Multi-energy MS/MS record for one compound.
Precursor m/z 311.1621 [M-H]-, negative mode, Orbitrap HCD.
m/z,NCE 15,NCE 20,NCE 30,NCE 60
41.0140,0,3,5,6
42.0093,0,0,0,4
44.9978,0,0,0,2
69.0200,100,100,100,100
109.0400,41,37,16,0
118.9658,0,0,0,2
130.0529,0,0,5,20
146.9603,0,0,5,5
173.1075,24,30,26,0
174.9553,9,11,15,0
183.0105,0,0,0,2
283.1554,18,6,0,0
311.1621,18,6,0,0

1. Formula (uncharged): C16H20N6O
2. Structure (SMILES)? CC(C)n1ccc2c(NC(=O)CCCn3cnnn3)cccc21
